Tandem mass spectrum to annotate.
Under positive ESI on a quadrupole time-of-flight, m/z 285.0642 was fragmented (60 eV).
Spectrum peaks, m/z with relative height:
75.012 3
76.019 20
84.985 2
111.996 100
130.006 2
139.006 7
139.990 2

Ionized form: [M+H]+
Top-ranked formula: C12H13ClN2O4
Connectivity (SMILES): O1CCN(C(=O)c2ccc(Cl)cn2)C(CC(=O)O)C1
